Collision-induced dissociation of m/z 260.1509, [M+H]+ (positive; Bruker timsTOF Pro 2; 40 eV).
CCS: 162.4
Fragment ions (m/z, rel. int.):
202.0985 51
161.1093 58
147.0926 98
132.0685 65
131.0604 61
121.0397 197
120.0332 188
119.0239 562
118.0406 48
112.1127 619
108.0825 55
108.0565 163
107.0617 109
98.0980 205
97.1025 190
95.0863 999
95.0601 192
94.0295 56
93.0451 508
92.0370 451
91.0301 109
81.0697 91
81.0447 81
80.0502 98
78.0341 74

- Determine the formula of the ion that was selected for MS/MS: C13H18N5O+
- Note: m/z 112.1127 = C7H14N+
- Going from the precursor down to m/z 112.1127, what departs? C6H4N4O
- Formula: C13H17N5O
- Degrees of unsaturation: 8
- Groups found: amide; pyridine; pyrrolidine
- Which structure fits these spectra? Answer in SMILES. CC1CCC(C)(C)N1C(=O)c1ccc2nnnn2c1
